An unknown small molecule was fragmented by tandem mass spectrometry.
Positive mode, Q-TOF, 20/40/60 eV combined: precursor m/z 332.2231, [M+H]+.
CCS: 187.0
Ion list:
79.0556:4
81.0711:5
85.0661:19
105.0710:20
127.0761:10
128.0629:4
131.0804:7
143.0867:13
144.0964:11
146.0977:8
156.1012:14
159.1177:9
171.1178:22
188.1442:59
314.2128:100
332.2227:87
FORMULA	C20H29NO3
SMILES	Cc1ccc(CC2(O)CCN(C(=O)CC3CCCCO3)CC2)cc1
